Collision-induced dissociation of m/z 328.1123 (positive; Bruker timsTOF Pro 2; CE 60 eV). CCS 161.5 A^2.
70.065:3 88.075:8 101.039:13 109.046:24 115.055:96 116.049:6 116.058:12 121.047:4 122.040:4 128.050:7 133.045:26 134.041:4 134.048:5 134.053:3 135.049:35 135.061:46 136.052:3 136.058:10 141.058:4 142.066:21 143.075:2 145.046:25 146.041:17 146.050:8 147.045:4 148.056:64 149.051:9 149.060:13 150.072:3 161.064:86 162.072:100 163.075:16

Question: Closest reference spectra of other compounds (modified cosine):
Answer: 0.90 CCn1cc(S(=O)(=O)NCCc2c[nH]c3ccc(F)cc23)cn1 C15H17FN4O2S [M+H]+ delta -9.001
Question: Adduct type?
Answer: [M+H]+
Question: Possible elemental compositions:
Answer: C14H18FN3O3S (-0.8 ppm), C12H12F3N7O (-1.6 ppm), C16H19ClFNO3 (+3.9 ppm), C9H21N5O4S2 (+4.7 ppm); 58 CHNOPSFCl formulas within 10 ppm
Question: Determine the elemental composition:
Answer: C14H18FN3O3S
Question: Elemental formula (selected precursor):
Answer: C14H19FN3O3S+
Question: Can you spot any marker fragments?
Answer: 109.046 = fluorobenzyl
Question: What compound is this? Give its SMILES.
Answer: O=S(=O)(NCCc1c[nH]c2cc(F)ccc12)N1CCOCC1
Question: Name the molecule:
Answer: N-[2-(6-fluoro-1H-indol-3-yl)ethyl]morpholine-4-sulfonamide
